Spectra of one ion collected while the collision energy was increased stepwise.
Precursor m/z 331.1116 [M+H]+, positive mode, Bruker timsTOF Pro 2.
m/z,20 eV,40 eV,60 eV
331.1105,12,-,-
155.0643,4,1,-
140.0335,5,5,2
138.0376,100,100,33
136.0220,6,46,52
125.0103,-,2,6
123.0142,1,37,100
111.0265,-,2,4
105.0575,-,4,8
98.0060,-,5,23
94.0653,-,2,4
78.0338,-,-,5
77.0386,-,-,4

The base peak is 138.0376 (C7H8NS+) when the collision energy is low and 123.0142 (C6H5NS+) when it is high.
{"fragments": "138.0376 C7H8NS+; 136.0220 C7H6NS+; 123.0142 C6H5NS+; 98.0060 C4H4NS+", "formula": "C17H18N2O3S", "smiles": "O=C(CCc1ccc(C(=O)O)cc1)NC(c1nccs1)C1CC1"}
